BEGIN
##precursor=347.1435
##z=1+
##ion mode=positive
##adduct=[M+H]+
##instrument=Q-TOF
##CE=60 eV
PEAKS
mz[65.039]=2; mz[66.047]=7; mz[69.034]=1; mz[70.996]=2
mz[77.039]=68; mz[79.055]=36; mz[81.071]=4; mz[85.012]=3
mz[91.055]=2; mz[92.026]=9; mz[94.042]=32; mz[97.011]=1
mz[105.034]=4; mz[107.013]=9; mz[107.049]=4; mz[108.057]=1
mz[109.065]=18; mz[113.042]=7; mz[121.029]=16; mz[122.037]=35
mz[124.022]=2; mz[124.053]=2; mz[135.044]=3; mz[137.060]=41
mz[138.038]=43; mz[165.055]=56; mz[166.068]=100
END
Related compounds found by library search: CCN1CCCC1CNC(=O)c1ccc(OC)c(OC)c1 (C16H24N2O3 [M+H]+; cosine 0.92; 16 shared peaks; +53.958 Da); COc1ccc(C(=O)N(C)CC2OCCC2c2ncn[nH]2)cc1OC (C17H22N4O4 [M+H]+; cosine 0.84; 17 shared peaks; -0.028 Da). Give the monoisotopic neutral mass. 346.1351. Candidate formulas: C11H28ClN4O2PS (+0.9 ppm), C23H19FO2 (-2.0 ppm), C18H22N2O3S (+3.2 ppm), C21H18F4 (+5.1 ppm), C15H24ClFN4S (-9.2 ppm); 77 CHNOPSFCl formulas within 10 ppm. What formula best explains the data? C18H22N2O3S. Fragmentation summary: 166.068 C9H12NS+, 165.055 C9H9O3+, 77.039 C6H5+. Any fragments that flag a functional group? 105.034 = benzoyl; 77.039 = phenyl. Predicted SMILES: COc1ccc(C(=O)NCCc2nc3c(s2)CCCC3)cc1OC.
